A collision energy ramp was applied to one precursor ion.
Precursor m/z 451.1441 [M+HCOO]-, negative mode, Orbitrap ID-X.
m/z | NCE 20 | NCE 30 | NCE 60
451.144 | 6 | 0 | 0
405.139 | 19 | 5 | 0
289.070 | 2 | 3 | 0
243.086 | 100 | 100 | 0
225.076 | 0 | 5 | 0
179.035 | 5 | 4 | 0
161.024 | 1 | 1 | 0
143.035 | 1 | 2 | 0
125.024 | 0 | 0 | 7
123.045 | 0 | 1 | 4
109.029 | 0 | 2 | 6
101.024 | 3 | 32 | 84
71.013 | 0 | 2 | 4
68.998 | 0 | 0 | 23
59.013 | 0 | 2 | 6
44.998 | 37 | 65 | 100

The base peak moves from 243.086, C11H15O6-, at the lowest energy to 44.998, CHO2-, at the highest.
{"fragments": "405.139 C17H25O11-; 243.086 C11H15O6-; 101.024 C4H5O3-; 68.998 C3HO2-; 44.998 CHO2-", "formula": "C17H26O11", "class": "Terpene glycosides", "smiles": "COC(=O)C1=COC(OC2OC(CO)C(O)C(O)C2O)C2C1C(O)CC2(C)O", "name": "Shanzhiside methyl ester"}
